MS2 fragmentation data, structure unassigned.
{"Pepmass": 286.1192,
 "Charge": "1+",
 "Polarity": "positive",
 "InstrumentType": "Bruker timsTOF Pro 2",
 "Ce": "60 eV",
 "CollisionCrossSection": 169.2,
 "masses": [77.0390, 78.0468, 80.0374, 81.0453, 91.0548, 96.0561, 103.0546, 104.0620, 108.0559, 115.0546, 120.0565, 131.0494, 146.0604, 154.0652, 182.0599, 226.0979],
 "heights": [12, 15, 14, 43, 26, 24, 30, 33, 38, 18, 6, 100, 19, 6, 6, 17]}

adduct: [M+H]+
formula: C15H15N3O3
smiles: COc1cccc2c1CCN(c1ncncc1C(=O)O)C2
name: 4-(5-methoxy-1,2,3,4-tetrahydroisoquinolin-2-yl)pyrimidine-5-carboxylic acid
